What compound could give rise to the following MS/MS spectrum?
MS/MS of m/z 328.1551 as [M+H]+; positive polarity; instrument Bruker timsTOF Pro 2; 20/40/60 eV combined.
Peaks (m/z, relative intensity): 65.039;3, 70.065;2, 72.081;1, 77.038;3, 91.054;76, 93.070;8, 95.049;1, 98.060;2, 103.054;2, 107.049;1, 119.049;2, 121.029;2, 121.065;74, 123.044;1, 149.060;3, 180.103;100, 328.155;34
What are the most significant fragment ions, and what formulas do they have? 180.103 C10H14NO2+; 121.065 C8H9O+; 93.070 C7H9+; 91.054 C7H7+; 77.038 C6H5+
Which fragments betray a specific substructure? 91.054 = benzyl/tropylium; 77.038 = phenyl
Predicted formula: C19H21NO4
Any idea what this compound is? N-[(2,3-dihydro-1,4-benzodioxin-2-yl)methyl]-2-(2-methoxyphenyl)-N-methylacetamide
Can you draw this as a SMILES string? COc1ccccc1CC(=O)N(C)CC1COc2ccccc2O1
